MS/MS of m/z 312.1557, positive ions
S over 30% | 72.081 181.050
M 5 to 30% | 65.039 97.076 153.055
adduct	[M+H]+
formula	C14H21N3O5
fragments	181.050 C9H9O4+, 153.055 C8H9O3+, 97.076 C5H9N2+
np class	Shikimates and Phenylpropanoids > Phenolic acids (C6-C1)
smiles	COc1cc(C(=O)OCCCCN=C(N)N)cc(OC)c1O
name	Leonurine
main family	Lamiaceae
instrument	Orbitrap ID-X
collision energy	60% (normalized)
